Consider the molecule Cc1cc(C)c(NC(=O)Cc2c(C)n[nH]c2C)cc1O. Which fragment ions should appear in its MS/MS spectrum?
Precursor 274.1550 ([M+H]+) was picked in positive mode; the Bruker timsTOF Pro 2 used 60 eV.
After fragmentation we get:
68.050 27
77.039 17 C6H5+
80.050 6 C5H6N+
91.055 12 C7H7+
93.058 4 C6H7N+
93.070 4 C7H9+
94.065 7 C6H8N+
106.066 6 C7H8N+
109.077 100 C6H9N2+
121.065 13 C8H9O+
122.060 28 C7H8NO+
123.068 48 C7H9NO+
